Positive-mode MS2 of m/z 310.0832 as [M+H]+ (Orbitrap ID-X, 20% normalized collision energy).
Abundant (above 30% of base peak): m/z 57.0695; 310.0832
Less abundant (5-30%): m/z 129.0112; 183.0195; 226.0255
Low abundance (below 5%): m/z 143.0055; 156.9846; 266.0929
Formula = C11H14F3N3O2S
Groups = amide, lactam, thioether, trifluoromethyl
Smiles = CC(C)(C)C(=O)NC1(C(F)(F)F)N=C2SCCN2C1=O
